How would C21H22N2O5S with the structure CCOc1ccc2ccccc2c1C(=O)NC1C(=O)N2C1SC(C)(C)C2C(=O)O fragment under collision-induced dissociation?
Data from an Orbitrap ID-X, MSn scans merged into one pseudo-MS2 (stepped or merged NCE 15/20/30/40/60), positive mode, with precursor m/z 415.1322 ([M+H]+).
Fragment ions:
tall (over 30%)	115.0541; 143.0490; 171.0439; 199.0752; 256.0964
medium (5 to 30%)	152.0619; 181.0647; 182.0599
